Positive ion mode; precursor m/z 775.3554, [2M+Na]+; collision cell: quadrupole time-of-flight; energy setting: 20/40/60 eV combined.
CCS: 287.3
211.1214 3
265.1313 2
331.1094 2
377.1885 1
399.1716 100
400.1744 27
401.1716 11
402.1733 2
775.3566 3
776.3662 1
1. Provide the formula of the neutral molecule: C20H28N2O3S
2. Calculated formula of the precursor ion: C40H56N4NaO6S2+
3. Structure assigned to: 3-(cyclopentanesulfonyl)-N-[1-(2-methylpropyl)-1H-indol-5-yl]propanamide
4. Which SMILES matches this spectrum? CC(C)Cn1ccc2cc(NC(=O)CCS(=O)(=O)C3CCCC3)ccc21
